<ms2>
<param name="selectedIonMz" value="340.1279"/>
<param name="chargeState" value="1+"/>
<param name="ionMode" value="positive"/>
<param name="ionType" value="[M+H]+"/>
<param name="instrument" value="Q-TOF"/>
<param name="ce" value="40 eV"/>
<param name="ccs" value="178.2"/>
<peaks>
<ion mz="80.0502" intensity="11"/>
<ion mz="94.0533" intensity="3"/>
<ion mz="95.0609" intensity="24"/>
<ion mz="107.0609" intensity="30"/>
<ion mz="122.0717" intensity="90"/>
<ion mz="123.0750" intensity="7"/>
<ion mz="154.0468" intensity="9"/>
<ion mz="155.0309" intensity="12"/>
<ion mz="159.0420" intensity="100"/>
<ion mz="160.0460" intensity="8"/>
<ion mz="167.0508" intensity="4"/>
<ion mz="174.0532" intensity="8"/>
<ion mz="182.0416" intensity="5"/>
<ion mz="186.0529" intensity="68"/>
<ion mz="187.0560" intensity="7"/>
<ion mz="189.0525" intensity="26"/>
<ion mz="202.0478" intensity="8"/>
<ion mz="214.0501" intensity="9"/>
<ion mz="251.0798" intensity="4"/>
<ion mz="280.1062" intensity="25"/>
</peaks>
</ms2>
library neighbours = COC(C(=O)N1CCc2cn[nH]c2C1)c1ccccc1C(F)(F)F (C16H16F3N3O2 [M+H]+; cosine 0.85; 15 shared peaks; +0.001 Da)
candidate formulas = C16H16F3N3O2 (+3.4 ppm), C16H22NO5P (-8.7 ppm), C17H22ClNO4 (-9.2 ppm); 62 CHNOPSFCl formulas within 10 ppm
formula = C16H16F3N3O2
fragments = 186.0529 C9H7F3N+, 159.0420 C8H6F3+, 122.0717 C6H8N3+
smiles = COC(C(=O)N1CCc2nc[nH]c2C1)c1ccccc1C(F)(F)F
